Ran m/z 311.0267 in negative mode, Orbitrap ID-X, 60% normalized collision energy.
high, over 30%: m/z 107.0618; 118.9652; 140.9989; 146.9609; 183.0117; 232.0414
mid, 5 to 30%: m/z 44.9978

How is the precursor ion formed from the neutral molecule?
[M-H]-
Formulas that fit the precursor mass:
C13H10ClF5O (-0.2 ppm), C13H13ClN2O3S (+1.4 ppm), C11H9FN4O4S (+3.6 ppm); 51 CHNOPSFCl formulas within 5 ppm
Predicted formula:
C13H13ClN2O3S
Q: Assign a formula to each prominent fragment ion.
107.0618 C6H7N2-
Index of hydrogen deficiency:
8
Which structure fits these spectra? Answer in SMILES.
COc1cc(S(=O)(=O)Nc2cccc(C)n2)ccc1Cl
Identify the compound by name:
4-chloro-3-methoxy-N-(6-methyl-2-pyridinyl)benzenesulfonamide
